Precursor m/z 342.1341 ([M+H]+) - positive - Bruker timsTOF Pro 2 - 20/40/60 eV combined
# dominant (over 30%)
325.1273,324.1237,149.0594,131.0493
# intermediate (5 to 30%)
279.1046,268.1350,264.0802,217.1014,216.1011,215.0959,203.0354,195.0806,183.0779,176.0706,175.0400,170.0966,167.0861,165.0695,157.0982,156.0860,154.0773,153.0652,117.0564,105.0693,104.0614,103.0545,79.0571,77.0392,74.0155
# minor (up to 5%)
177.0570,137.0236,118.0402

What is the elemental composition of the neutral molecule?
C19H19NO5
Title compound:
3-{2-[(3-methyl-2,3-dihydro-1,4-benzodioxin-2-yl)formamido]ethyl}benzoic acid
Proposed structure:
CC1Oc2ccccc2OC1C(=O)NCCc1cccc(C(=O)O)c1
